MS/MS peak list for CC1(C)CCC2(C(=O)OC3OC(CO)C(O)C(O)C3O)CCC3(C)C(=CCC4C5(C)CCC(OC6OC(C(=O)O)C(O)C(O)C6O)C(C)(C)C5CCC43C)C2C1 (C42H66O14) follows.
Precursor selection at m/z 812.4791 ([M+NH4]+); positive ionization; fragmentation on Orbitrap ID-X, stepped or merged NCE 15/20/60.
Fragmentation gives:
81.0696 [8][C6H9+]  93.0698 [8][C7H9+]  95.0854 [15][C7H11+]  105.0697 [6][C8H9+]  107.0854 [13][C8H11+]  109.1011 [11][C8H13+]  119.0854 [9][C9H11+]  121.1010 [13][C9H13+]  133.1012 [9][C10H13+]  135.1168 [8][C10H15+]  147.1172 [7][C11H15+]  149.1326 [6][C11H17+]  189.1640 [11][C14H21+]  191.1797 [50][C14H23+]  201.1642 [6][C15H21+]  203.1797 [11][C15H23+]  205.1955 [8][C15H25+]  247.1699 [12][C16H23O2+]  249.1854 [10][C16H25O2+]  439.3575 [100][C30H47O2+]
